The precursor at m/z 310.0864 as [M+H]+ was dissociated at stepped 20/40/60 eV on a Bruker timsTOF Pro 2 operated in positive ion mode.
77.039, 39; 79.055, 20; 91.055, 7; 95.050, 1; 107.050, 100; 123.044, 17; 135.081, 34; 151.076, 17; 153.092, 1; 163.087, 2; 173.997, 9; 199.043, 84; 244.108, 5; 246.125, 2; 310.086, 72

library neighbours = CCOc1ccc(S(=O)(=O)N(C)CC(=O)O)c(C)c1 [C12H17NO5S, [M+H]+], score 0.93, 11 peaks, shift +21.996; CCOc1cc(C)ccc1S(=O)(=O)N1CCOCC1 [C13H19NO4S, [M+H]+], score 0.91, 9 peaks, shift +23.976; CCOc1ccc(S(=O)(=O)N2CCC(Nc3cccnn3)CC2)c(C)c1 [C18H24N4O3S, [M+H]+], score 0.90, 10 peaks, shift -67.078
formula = C13H15N3O4S
diagnostic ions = 77.039 = phenyl
rdbe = 8
smiles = CCOc1ccc(S(=O)(=O)Nc2ccc(O)nn2)c(C)c1
